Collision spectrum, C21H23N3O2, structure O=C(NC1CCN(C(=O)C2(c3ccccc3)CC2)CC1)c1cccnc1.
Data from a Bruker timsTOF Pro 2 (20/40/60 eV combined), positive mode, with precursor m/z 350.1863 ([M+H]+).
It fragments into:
117.071 ... 100 "C9H9+"
115.055 ... 35 "C9H7+"
350.187 ... 33 "C21H24N3O2+"
145.065 ... 19 "C10H9O+"
91.055 ... 14 "C7H7+"
322.191 ... 3 "C20H24N3O+"
Ion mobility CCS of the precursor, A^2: 179.6
